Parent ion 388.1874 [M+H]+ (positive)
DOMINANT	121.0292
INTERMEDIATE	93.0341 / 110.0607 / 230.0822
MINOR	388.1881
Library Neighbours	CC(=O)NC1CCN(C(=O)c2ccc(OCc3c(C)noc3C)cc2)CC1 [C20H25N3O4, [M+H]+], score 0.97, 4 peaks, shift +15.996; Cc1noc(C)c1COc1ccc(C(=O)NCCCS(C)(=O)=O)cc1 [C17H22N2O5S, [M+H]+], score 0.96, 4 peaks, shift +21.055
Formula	C20H25N3O5
Smiles	c1cc(OCc2c(C)noc2C)ccc1C(=O)NC1CCN(C(=O)OC)CC1
Name	methyl 4-{4-[(3,5-dimethyl-1,2-oxazol-4-yl)methoxy]benzamido}piperidine-1-carboxylate
Instrument	Bruker timsTOF Pro 2
Collision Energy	20/40/60 eV combined
Ccs	193.7
